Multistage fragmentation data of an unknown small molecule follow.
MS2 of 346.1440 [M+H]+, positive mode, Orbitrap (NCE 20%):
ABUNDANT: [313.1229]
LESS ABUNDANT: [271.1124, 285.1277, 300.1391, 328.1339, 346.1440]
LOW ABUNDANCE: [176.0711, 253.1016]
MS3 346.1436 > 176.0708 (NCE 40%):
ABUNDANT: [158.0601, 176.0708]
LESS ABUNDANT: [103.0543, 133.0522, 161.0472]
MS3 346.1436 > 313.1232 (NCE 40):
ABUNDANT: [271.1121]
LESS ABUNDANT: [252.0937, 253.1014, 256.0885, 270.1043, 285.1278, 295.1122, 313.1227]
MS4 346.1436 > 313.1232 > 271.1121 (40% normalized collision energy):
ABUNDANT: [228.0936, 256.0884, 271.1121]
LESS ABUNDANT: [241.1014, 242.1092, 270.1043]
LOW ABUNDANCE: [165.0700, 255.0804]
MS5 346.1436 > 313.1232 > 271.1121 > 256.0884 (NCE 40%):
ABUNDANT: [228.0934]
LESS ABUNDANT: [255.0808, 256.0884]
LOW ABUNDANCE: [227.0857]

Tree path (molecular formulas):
C22H20NO3+ -(C12H10O)-> C10H10NO2+
C22H20NO3+ -(H3NO)-> C22H17O2+ -(C2H2O)-> C20H15O+ -(CH3)-> C19H12O+
Q: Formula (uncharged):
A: C22H19NO3
Q: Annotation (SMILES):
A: c1cc(C=CC(=O)NO)c(-c2ccc(-c3ccccc3)cc2)cc1OC
Q: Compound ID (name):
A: HDAC8-IN-1
